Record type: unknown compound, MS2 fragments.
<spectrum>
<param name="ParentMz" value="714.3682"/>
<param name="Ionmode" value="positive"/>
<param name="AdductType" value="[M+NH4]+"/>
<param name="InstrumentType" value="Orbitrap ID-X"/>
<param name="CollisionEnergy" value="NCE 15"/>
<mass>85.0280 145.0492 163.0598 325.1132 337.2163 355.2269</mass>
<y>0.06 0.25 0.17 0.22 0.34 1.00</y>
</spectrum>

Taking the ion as [M+NH4]+, the neutral mass is 714.3682 - 18.0338 = 696.3344 Da.
Even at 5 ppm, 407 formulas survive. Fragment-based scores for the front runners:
C32H44N10O8 0.0 ppm, 100%
C36H53FO10S 0.0 ppm, 100%
C40H48N4O5S -0.2 ppm, 100%
C35H52O14 -1.9 ppm, 100%
Tie-break: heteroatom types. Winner C35H52O14 (-1.9 ppm, RDBE 10); runner-up C32H44N10O8 needs more element kinds.
Sub-formulas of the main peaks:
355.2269 C23H31O3+, loss of C12H25NO11
337.2163 C23H29O2+, loss of C12H27NO12
325.1132 C12H21O10+, loss of C23H35NO4
163.0598 C6H11O5+, loss of C29H45NO9
145.0492 C6H9O4+, loss of C29H47NO10
85.0280 C4H5O2+, loss of C31H51NO12
ID: CC12CCC(OC3OC(CO)C(O)C(OC4OC(CO)C(O)C(O)C4O)C3O)CC1=CCC1C2CCC2(C)C(=C3COC(=O)C3)CCC12O  FORMULA: C35H52O14
Because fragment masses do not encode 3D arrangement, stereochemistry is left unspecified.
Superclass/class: Steroids and steroid derivatives / Steroidal glycosides
